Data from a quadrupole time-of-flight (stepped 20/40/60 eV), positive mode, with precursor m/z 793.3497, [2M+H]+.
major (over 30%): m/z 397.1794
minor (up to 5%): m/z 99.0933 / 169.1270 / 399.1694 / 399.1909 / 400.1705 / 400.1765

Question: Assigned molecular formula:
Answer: C19H28N2O5S
Question: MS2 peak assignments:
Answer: 397.1794 C19H29N2O5S+
Question: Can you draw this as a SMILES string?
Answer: CC(C)c1ccc(C(=O)O)cc1S(=O)(=O)N1CCN(CC2CCOC2)CC1
Question: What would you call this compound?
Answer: 3-({4-[(oxolan-3-yl)methyl]piperazin-1-yl}sulfonyl)-4-(propan-2-yl)benzoic acid
